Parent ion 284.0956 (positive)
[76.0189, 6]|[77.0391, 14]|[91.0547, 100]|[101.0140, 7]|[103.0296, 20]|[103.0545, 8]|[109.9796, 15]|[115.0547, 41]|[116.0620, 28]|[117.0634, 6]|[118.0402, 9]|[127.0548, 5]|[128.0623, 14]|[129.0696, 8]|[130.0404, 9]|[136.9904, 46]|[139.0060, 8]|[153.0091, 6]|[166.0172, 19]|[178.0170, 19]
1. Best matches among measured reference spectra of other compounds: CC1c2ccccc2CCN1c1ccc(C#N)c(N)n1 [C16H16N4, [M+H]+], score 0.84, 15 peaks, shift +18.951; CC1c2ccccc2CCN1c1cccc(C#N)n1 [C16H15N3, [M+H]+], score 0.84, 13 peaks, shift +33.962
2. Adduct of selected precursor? [M+H]+
3. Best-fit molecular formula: C16H14ClN3
4. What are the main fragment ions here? 136.9904 C6H2ClN2+; 116.0620 C9H8+; 115.0547 C9H7+; 103.0296 C6H3N2+; 91.0547 C7H7+
5. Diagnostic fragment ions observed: 91.0547 = benzyl/tropylium, 77.0391 = phenyl
6. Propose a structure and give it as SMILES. CC1c2ccccc2CCN1c1ncc(C#N)cc1Cl
7. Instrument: Bruker timsTOF Pro 2
8. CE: 60 eV
9. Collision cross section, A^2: 165.9
